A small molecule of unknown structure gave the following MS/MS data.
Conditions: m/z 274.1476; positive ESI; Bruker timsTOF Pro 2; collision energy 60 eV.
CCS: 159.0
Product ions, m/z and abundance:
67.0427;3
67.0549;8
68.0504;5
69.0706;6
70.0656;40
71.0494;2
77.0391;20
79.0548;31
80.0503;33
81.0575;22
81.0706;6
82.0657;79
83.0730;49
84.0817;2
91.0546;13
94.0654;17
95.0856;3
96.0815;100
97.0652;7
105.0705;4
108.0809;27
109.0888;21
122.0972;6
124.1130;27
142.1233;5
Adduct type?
[M+H]+
MolecularFormula:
C13H23NO3S
What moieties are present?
sulfonamide, pyrrolidine
SMILES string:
O=S(=O)(CC1CCC1)N1CCCC1C1CCCO1
